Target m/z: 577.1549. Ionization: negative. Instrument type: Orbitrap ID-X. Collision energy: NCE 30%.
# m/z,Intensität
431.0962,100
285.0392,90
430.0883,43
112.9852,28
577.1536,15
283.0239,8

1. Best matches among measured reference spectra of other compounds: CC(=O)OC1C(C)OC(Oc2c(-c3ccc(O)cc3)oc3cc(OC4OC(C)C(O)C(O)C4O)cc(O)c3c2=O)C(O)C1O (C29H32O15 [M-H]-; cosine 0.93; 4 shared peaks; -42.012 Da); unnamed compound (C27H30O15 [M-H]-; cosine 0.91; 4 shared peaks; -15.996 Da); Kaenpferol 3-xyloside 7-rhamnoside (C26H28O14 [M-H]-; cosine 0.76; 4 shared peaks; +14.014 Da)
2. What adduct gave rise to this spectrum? [M-H]-
3. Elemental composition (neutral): C27H30O14
4. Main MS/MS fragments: 431.0962 C21H19O10-; 430.0883 C21H18O10-; 285.0392 C15H9O6-
5. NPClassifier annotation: Shikimates and Phenylpropanoids > Flavonoids > Flavonols
6. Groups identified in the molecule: phenol; alcohol; glycoside; benzene ring
7. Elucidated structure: CC1OC(Oc2cc(O)c3c(=O)c(OC4OC(C)C(O)C(O)C4O)c(-c4ccc(O)cc4)oc3c2)C(O)C(O)C1O
8. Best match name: Kaempferitrin
